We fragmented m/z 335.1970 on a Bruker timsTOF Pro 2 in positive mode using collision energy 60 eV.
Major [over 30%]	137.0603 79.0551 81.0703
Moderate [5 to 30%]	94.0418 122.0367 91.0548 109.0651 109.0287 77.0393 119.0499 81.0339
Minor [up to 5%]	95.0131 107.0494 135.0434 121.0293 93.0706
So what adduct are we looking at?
[M+H]+
Molecular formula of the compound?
C18H26N2O4
SMILES:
CC(C)c1occc1C(=O)N1CCC(C2CCC(C(N)=O)O2)CC1
What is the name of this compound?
(2R,5S)-5-{1-[2-(propan-2-yl)furan-3-carbonyl]piperidin-4-yl}oxolane-2-carboxamide
